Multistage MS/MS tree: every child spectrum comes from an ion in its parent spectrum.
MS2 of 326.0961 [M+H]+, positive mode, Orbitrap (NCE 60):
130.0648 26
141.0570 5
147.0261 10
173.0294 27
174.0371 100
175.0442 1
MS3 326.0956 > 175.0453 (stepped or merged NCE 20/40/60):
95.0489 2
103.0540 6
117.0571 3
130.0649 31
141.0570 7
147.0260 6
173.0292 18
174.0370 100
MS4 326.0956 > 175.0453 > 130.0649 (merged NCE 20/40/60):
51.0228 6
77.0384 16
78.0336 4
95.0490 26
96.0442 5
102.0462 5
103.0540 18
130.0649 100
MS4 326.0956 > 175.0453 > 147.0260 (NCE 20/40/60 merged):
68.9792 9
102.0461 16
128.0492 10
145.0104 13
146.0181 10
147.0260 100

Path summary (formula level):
C17H16N3O2S+ -(C7H7N2O2)-> C10H9NS+ -(CHS)-> C9H8N+
C17H16N3O2S+ -(C7H7N2O2)-> C10H9NS+ -(CH2N)-> C9H7S+
formula	C17H15N3O2S
smiles	O=C(NCc1cccnc1-c1cccs1)c1cc(C2CC2)on1
